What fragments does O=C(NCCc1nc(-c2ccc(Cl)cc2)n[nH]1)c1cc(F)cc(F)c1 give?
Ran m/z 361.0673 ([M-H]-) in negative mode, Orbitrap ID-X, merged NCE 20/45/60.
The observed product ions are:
#1 m/z 41.9982 (12)
#2 m/z 93.0145 (2)
#3 m/z 156.0569 (3)
#4 m/z 192.0336 (77)
#5 m/z 204.0336 (16)
#6 m/z 247.0394 (11)
#7 m/z 361.0674 (100)
